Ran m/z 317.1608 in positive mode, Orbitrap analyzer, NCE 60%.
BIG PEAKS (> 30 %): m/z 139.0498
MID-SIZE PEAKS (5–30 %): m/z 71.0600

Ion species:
[M+H]+
Identify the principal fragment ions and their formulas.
139.0498 C6H7N2O2+; 71.0600 C3H7N2+
Which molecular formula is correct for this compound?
C16H20N4O3
Which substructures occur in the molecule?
amide, methoxy, benzene ring, pyrazole
Inferred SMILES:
c1(C)cccc(NC(=O)CNC(=O)c2cn(C)nc2OC)c1C
